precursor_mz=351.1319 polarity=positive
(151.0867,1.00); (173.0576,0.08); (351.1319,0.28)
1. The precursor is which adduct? [M+H]+
2. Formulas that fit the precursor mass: C19H21F2O2P (-0.3 ppm), C18H17F3N2O2 (+1.2 ppm), C12H23Cl2F3N4 (-1.6 ppm), C15H27ClN2OS2 (-2.0 ppm); 45 CHNOPSFCl formulas within 5 ppm
3. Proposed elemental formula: C18H17F3N2O2
4. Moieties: amide; benzene ring; pyridine; trifluoromethyl
5. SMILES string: C1C(C)Oc2ncccc2N1C(=O)C(C)c1ccccc1C(F)(F)F
6. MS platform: Orbitrap ID-X
7. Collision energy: NCE 20%
